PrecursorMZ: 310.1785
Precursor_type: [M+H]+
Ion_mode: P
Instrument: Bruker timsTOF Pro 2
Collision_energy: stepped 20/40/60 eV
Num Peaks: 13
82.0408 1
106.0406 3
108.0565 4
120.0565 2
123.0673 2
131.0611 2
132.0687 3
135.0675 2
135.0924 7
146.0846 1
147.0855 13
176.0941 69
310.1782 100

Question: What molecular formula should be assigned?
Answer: C16H19N7
Question: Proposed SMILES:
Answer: Cc1cc(C)nc(C2CN(c3cc(C)nc4nc(C)nn34)C2)n1
